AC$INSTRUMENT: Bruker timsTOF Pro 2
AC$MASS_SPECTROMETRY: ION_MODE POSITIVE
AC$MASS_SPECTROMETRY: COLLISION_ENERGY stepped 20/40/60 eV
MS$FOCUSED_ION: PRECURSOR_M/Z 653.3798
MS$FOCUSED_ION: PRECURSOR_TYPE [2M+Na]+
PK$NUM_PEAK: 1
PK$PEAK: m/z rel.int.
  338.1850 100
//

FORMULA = C18H25N3O2
